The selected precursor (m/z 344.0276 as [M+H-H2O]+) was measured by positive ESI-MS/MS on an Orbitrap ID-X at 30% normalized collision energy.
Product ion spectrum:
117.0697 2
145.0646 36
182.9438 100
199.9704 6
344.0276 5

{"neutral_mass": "361.0314", "formula": "C17H16BrNO3", "smiles": "O=C(NCC1(O)CCOc2ccccc21)c1cccc(Br)c1"}
